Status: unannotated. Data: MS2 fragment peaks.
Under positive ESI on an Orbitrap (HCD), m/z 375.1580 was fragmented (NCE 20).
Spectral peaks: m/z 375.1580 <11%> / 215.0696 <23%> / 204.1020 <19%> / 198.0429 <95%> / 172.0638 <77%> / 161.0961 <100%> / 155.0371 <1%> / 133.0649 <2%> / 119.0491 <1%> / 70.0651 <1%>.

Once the [M+H]+ adduct is accounted for, M = 375.1580 - 1.0073 = 374.1507 Da.
formula_candidates=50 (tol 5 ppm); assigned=C19H23ClN4O2; error=-0.6 ppm; rdbe=10
Peak-by-peak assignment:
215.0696 C8H12ClN4O+, loss of C11H12O
204.1020 C12H14NO2+, loss of C7H10ClN3
198.0429 C8H9ClN3O+, loss of C11H15NO
172.0638 C7H11ClN3+, loss of C12H13NO2
161.0961 C11H13O+, loss of C8H11ClN4O
Possible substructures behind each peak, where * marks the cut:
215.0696 *NC(=O)N1CCC(n2cc(Cl)cn2)C1
204.1020 *C(=O)NCC1(c2ccccc2OC)CC1
198.0429 *C(=O)N1CCC(n2cc(Cl)cn2)C1
172.0638 *N1CCC(n2cc(Cl)cn2)C1
Candidate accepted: COc1ccccc1C1(CNC(=O)N2CCC(n3cc(Cl)cn3)C2)CC1, C19H23ClN4O2.
